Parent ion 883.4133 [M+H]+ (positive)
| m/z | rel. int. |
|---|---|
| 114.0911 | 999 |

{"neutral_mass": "882.4065", "formula": "C49H54N8O8", "precursor_ion": "C49H55N8O8+", "smiles": "COCC1CC(c2ncc(-c3ccc4c(c3)COc3cc5c(ccc6[nH]c(C7CCC(C)N7C(=O)C(NC(=O)OC)C(C)C)nc65)cc3-4)[nH]2)N(C(=O)C(NC(=O)OC)c2ccccc2)C1", "name": "Velpatasvir", "instrument": "Orbitrap ID-X", "collision_energy": "NCE 20%"}
